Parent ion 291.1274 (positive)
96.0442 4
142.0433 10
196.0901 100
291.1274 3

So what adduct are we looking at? [M+H]+
Give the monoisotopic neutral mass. 290.1201
Formula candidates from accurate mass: C14H18N4OS (0.0 ppm), C14H24ClO2P (-0.4 ppm), C12H20FN2O3P (+2.0 ppm), C11H19FN4O2S (-4.0 ppm); 15 CHNOPSFCl formulas within 5 ppm
Molecular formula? C14H18N4OS
What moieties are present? pyridine; piperidine
Best-matching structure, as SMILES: CCc1nsc(N2CCC(Oc3ccccn3)CC2)n1
Instrument: Orbitrap ID-X
Energy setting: 20% (normalized)
